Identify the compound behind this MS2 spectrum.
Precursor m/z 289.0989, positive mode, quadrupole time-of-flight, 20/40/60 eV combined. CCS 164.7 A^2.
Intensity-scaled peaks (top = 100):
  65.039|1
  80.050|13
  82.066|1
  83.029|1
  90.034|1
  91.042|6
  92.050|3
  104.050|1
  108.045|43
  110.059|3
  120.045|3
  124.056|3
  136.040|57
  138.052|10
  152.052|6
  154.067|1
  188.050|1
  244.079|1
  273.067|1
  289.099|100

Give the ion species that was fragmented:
[M+H]+
Formula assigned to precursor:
C15H14FN2O3+
Peak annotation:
152.052 C8H7FNO+, 108.045 C6H6NO+, 92.050 C6H6N+, 91.042 C6H5N+, 80.050 C5H6N+
Deduce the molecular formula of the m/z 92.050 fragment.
C6H6N+
Provide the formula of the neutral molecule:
C15H13FN2O3
Unsaturation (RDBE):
10
Top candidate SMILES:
Cc1cc(=O)[nH]cc1C(=O)N1CCOc2cc(F)ccc21
